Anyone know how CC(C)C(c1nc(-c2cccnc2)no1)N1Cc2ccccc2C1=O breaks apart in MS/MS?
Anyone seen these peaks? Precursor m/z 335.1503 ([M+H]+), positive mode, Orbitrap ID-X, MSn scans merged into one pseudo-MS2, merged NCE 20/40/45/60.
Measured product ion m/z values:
intense (> 30 %): 335.1500; 188.1070; 186.0913; 134.0599; 105.0445. moderate (5–30 %): 146.0599; 116.0494; 51.0229.
